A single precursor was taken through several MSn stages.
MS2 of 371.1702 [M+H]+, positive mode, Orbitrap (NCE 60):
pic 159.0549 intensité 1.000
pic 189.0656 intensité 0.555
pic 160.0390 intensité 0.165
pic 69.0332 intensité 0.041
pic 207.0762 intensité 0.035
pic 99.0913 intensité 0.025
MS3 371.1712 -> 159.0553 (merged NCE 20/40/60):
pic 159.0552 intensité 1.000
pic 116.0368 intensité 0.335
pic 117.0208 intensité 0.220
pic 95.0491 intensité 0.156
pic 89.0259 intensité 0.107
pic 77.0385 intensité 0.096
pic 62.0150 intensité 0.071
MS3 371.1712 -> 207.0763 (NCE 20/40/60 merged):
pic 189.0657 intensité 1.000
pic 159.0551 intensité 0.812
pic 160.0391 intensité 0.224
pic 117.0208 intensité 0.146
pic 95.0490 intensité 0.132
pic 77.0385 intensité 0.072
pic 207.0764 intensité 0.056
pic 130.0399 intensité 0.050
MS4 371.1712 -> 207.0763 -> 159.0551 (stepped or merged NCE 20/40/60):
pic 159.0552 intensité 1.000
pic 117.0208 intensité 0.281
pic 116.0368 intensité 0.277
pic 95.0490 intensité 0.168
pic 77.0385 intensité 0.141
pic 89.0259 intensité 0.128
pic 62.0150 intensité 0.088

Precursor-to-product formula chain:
C19H23N4O4+ -(C10H16N2O3)-> C9H7N2O+
Molecular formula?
C19H22N4O4
Give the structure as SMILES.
C1CN(C(=O)Cn2cnc3cc(OC)ccc3c2=O)CCN1C(=O)C1CC1
